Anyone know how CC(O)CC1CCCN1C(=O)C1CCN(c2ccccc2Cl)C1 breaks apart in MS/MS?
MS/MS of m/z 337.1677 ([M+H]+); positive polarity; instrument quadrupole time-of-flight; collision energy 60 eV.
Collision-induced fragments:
```text
pk 70.0654 7 = C4H8N+
pk 84.0810 3 = C5H10N+
pk 95.0859 6 = C7H11+
pk 111.0002 40 = C6H4Cl+
pk 112.1127 7 = C7H14N+
pk 115.0549 2 = C9H7+
pk 117.0577 6 = C8H7N+
pk 130.0662 12 = C9H8N+
pk 130.1235 3 = C7H16NO+
pk 138.0113 100 = C7H5ClN+
pk 140.0268 12 = C7H7ClN+
pk 143.0736 10 = C10H9N+
pk 144.0811 13 = C10H10N+
pk 145.0892 6 = C10H11N+
pk 164.0271 4 = C9H7ClN+
pk 178.0425 18 = C10H9ClN+
pk 180.0586 53 = C10H11ClN+
pk 190.0426 3 = C11H9ClN+
```
Collision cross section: 179.9
